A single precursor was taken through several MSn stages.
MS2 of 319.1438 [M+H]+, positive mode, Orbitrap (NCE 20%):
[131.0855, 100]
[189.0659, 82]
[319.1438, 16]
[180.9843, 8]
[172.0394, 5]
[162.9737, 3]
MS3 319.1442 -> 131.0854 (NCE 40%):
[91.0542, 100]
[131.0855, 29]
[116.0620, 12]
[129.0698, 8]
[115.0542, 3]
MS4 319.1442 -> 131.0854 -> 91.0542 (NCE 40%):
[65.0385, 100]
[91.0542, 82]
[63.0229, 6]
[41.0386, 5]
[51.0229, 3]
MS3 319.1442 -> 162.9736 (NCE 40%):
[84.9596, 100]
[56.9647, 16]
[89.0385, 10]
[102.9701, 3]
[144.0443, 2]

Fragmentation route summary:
C20H19N2O2+ -(C10H8N2O2)-> C10H11+ -(C3H4)-> C7H7+
1. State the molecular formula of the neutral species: C20H18N2O2
2. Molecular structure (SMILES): c1cccc2c(C(=O)NC3c4ccccc4CC3C)c[nH]c(=O)c12
